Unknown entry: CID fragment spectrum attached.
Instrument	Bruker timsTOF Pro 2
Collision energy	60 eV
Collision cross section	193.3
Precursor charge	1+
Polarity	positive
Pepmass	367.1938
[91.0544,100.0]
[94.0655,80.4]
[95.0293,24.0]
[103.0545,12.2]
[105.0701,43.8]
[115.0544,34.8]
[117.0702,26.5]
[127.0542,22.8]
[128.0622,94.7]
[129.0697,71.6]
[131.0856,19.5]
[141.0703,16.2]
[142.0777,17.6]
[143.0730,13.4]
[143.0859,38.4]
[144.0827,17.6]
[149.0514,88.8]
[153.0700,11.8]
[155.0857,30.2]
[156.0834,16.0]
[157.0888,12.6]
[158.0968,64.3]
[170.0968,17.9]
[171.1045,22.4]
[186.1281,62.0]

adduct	[M+H]+
formula	C21H23FN4O
smiles	NCC1(c2ccccc2)CCN(Cc2nc(-c3ccc(F)cc3)no2)CC1
